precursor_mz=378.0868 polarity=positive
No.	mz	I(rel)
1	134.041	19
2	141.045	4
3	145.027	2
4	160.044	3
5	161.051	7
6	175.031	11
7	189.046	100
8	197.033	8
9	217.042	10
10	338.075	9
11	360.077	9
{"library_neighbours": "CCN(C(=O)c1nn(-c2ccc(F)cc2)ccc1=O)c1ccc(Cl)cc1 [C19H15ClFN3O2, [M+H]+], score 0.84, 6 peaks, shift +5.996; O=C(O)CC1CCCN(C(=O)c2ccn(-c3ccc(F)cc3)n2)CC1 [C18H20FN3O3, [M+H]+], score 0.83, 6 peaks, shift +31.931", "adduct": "[M+H]+", "neutral_mass": "377.0787", "formula": "C18H11F4N3O2", "smiles": "O=C(Nc1ccccc1C(F)(F)F)c1nn(-c2ccc(F)cc2)ccc1=O", "instrument": "Bruker timsTOF Pro 2", "collision_energy": "40 eV", "ccs": "177.9"}
